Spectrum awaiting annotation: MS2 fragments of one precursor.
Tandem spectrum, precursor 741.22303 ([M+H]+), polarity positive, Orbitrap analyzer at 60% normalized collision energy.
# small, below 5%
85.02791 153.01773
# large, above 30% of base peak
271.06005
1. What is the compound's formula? C33H40O19
2. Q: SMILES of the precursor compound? CC1OC(OC2C(Oc3cc(O)c4c(=O)cc(-c5ccc(O)cc5)oc4c3)OC(COC3OC(CO)C(O)C(O)C3O)C(O)C2O)C(O)C(O)C1O
3. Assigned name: Apigenin-7-O-(2G-rhamnosyl)gentiobioside
